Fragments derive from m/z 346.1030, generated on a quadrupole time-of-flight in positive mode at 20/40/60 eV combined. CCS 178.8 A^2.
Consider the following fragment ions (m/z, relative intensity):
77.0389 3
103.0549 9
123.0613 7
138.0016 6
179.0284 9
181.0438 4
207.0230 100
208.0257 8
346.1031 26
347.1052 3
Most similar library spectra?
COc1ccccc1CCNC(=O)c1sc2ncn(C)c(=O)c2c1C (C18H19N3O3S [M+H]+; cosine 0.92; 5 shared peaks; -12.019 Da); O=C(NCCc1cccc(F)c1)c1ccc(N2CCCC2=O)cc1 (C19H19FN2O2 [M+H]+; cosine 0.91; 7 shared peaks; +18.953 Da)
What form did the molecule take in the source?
[M+H]+
Mass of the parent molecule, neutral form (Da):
345.0947
Possible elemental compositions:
C13H19ClF3NO4 (+0.7 ppm), C17H16FN3O2S (+2.9 ppm), C15H24NO2PS2 (-8.4 ppm), C11H21ClFN3O4S (+9.2 ppm); 84 CHNOPSFCl formulas within 10 ppm
Which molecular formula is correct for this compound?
C17H16FN3O2S
Main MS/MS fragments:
123.0613 C8H8F+
SMILES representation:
Cn1cnc2sc(C(=O)NCCc3cccc(F)c3)c(C)c2c1=O
